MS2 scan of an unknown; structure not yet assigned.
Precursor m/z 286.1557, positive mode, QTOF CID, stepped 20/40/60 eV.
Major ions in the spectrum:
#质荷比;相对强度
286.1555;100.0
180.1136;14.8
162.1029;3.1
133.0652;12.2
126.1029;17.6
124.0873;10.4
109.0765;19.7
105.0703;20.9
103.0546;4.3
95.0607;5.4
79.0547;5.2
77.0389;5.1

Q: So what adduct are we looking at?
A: [M+H]+
Q: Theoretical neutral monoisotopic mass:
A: 285.1477
Q: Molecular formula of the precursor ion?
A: C16H20N3O2+
Q: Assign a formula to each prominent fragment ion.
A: 180.1136 C9H14N3O+; 133.0652 C9H9O+; 126.1029 C6H12N3+; 109.0765 C6H9N2+; 105.0703 C8H9+
Q: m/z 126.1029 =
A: C6H12N3+
Q: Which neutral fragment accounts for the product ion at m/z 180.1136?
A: C7H6O
Q: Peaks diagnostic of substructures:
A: 77.0389 = phenyl
Q: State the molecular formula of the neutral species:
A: C16H19N3O2
Q: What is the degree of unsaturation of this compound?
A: 9
Q: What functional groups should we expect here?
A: amide; benzene ring; pyrazole
Q: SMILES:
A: c1ccc2c(c1)CC(C(=O)Nc1c(C)nn(C)c1C)CO2
